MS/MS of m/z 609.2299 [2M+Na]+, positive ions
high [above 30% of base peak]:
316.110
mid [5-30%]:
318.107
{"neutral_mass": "293.1198", "formula": "C14H19N3O2S", "precursor_ion": "C28H38N6NaO4S2+", "instrument": "Bruker timsTOF Pro 2", "collision_energy": "20 eV", "ccs": "239.1"}
